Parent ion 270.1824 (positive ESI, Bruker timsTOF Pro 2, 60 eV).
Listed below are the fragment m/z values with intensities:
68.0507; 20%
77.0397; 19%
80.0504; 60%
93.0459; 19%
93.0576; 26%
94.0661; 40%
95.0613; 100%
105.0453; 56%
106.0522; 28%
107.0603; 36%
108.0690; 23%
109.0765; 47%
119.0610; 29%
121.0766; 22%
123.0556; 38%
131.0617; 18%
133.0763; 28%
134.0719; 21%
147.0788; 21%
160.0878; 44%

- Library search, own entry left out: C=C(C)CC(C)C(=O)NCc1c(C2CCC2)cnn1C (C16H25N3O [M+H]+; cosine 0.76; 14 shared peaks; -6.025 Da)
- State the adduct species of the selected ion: [M+H]+
- Determine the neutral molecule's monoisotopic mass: 269.1739
- Deduce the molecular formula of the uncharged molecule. C13H23N3O3
- Assign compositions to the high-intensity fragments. 160.0878 C9H10N3+; 123.0556 C6H7N2O+; 109.0765 C6H9N2+; 107.0603 C6H7N2+; 105.0453 C6H5N2+; 95.0613 C5H7N2+; 94.0661 C6H8N+; 80.0504 C5H6N+
- RDBE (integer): 4
- 2D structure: COC(CN1CCOC(C)(c2cnn(C)c2)C1)OC
